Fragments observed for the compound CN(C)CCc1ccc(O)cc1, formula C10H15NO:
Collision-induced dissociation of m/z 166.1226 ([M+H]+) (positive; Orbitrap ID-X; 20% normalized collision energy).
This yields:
strong (>30%): 121.0646
medium (5-30%): 46.0650 166.1227
